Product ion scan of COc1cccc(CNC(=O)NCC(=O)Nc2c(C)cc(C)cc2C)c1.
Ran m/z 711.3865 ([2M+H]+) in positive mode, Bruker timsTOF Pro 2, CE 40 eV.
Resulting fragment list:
136.1123 6
193.1339 100
221.0933 15
CCS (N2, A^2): 262.7
